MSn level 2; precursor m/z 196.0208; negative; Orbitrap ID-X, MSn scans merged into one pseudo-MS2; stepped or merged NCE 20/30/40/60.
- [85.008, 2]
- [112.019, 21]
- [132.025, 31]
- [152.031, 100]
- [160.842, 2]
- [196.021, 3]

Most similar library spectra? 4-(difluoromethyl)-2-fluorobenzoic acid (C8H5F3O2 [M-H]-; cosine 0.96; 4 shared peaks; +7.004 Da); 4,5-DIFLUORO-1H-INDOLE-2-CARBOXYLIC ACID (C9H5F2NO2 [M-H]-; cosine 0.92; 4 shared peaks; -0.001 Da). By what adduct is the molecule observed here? [M-H]-. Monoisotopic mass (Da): 197.0288. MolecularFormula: C9H5F2NO2. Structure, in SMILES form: O=C(O)c1cc2c(F)cc(F)cc2[nH]1. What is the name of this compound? 4,6-Difluoroindole-2-carboxylic acid.
